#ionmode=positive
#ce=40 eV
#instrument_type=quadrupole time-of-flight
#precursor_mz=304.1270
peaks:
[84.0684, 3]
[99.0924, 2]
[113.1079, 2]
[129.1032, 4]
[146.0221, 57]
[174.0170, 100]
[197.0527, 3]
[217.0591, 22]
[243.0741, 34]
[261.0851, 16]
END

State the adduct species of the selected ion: [M+H]+
What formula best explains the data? C13H16F3N3O2
Molecular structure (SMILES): O=C(c1ccc(C(F)(F)F)nc1)N1CCN(CCO)CC1
Record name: 2-{4-[6-(trifluoromethyl)pyridine-3-carbonyl]piperazin-1-yl}ethan-1-ol
